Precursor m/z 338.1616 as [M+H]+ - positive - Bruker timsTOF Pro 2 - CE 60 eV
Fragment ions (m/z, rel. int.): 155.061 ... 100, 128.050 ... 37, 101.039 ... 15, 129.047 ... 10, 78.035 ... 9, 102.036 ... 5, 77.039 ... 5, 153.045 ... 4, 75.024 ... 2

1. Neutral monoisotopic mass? 337.1539
2. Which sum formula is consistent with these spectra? C18H19N5O2
3. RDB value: 12
4. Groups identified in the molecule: tertiary amine, nitrile, pyridine, morpholine
5. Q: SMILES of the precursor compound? c12ccccn1cc(CN1CC(C)OC(c3nc(C)no3)C1)c2C#N
